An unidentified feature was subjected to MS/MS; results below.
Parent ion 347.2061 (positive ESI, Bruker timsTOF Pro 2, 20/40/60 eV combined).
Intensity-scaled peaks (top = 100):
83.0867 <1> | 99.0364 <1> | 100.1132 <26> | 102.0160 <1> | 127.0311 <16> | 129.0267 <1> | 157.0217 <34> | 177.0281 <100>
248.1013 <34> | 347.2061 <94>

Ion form [M+H]+; neutral M computed as 347.2061 - 1.0073 = 346.1988.
Taking C16H25F3N4O from the 30 candidates at 10 ppm (+2.2 ppm error, RDBE 5).
Observed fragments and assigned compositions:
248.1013 C10H13F3N3O+, loss of C6H13N
177.0281 C6H4F3N2O+, loss of C10H22N2
157.0217 C6H3F2N2O+, loss of C10H23FN2
100.1132 C6H14N+, loss of C10H12F3N3O
Observed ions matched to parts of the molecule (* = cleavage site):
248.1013 *C(C)(C)CNC(=O)c1ccnn1CC(F)(F)F
177.0281 *C(=O)c1ccnn1CC(F)(F)F
100.1132 *N1CCCC(C)C1
It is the C16H25F3N4O compound drawn as CC1CCCN(C(C)(C)CNC(=O)c2ccnn2CC(F)(F)F)C1.
